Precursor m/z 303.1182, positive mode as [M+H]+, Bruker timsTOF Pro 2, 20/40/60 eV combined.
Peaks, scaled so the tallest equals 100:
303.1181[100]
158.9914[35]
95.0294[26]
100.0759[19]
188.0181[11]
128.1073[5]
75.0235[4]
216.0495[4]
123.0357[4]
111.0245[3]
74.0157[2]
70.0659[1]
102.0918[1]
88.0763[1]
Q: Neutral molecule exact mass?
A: 302.1100
Q: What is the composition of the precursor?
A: C13H20FN2O3S+
Q: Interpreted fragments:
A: 216.0495 C9H11FNO2S+, 188.0181 C7H7FNO2S+, 158.9914 C6H4FO2S+, 128.1073 C7H14NO+, 100.0759 C5H10NO+, 95.0294 C6H4F+
Q: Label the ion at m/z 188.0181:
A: C7H7FNO2S+
Q: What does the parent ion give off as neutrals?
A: C4H9NO (morpholine) to 216.0495
Q: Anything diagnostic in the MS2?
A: 100.0759 = methylene-morpholinium
Q: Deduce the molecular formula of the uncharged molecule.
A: C13H19FN2O3S
Q: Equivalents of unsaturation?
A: 5
Q: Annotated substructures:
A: tertiary amine, sulfonamide, benzene ring, morpholine, aryl fluoride
Q: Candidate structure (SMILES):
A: O=S(=O)(NCCCN1CCOCC1)c1ccccc1F
Q: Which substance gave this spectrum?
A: 2-fluoro-N-(3-morpholin-4-ylpropyl)benzenesulfonamide
